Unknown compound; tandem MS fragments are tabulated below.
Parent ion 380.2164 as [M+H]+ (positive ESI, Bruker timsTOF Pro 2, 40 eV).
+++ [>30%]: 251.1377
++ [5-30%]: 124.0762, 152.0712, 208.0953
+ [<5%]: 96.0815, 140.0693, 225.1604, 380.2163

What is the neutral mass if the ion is [M+H]+? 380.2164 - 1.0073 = 379.2091 Da.
Taking C17H28F3N3O3 from the 47 candidates at 10 ppm (+2.2 ppm error, RDBE 4).
Proposed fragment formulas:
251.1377 C11H18F3N2O+, loss of C6H11NO2
208.0953 C9H13F3NO+, loss of C8H16N2O2
140.0693 C5H9F3N+, loss of C12H20N2O3
124.0762 C7H10NO+, loss of C10H19F3N2O2
Structure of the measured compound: N-ethyl-1-{[(oxan-4-yl)carbamoyl]methyl}-N-(2,2,2-trifluoroethyl)piperidine-3-carboxamide, C17H28F3N3O3, CCN(CC(F)(F)F)C(=O)C1CCCN(CC(=O)NC2CCOCC2)C1.
